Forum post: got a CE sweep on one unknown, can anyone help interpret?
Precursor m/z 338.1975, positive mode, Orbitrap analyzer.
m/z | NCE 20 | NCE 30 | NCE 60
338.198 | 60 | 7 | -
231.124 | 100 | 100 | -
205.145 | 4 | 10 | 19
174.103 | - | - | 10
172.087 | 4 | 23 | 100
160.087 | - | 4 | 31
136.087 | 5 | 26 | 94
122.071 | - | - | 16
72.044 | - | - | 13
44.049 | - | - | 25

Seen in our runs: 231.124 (C12H15N4O+) tops the low-energy scan, 172.087 (C10H10N3+) tops the high-energy scan.
- So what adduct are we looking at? [M+H]+
- Fragment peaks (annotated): 231.124 C12H15N4O+; 205.145 C11H17N4+; 172.087 C10H10N3+; 160.087 C9H10N3+; 136.087 C7H10N3+; 122.071 C6H8N3+; 72.044 C3H6NO+; 44.049 C2H6N+
- What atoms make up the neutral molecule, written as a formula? C19H23N5O
- What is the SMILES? Cc1ccnc(N2CC3CN(C(=O)Nc4ccccc4C)CC3C2)n1
